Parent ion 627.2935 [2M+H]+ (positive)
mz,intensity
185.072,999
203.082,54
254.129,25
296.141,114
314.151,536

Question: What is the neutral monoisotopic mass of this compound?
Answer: 313.1426
Question: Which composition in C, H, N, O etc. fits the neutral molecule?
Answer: C17H19N3O3
Question: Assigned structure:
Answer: Cc1ccn(-c2ccc(C(=O)N3CCCC3CC(=O)O)cc2)n1
Question: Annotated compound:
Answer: 2-[(2S)-1-[4-(3-methyl-1H-pyrazol-1-yl)benzoyl]pyrrolidin-2-yl]acetic acid
Question: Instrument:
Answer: Bruker timsTOF Pro 2
Question: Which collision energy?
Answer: 40 eV
Question: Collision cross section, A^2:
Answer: 242.3
